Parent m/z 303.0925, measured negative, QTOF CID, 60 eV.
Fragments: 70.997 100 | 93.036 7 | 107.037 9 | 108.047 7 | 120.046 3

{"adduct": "[M-H]-", "neutral_mass": "304.0994", "formula": "C14H16N4O2S", "rdbe": "9", "smiles": "Cc1nnsc1C(=O)N1CCN(c2ccccc2O)CC1"}
